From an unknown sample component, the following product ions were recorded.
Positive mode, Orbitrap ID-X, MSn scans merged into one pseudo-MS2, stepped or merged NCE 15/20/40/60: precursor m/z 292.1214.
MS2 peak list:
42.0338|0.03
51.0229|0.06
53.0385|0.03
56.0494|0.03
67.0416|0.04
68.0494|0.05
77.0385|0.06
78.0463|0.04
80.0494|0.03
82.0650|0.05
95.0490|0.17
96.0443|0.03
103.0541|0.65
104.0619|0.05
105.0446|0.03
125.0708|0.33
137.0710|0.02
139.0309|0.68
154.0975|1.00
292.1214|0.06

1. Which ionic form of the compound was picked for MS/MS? [M+H]+
2. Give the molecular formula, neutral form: C15H18ClN3O
3. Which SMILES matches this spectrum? CC(c1ccc(Cl)cc1)N1CCc2c(n(C)[nH]c2=O)C1
